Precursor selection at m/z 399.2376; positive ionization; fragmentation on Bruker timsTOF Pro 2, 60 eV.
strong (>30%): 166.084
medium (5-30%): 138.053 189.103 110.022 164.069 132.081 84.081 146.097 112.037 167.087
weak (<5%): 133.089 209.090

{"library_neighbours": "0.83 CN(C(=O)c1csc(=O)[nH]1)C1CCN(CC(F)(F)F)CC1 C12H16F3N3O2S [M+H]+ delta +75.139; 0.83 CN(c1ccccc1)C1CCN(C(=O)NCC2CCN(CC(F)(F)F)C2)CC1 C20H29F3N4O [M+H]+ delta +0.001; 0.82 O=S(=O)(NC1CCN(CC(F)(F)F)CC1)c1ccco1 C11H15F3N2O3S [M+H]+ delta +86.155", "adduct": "[M+H]+", "neutral_mass": "398.2293", "formula": "C20H29F3N4O", "name": "4-[methyl(phenyl)amino]-N-[1-(2,2,2-trifluoroethyl)piperidin-4-yl]piperidine-1-carboxamide", "smiles": "CN(c1ccccc1)C1CCN(C(=O)NC2CCN(CC(F)(F)F)CC2)CC1"}
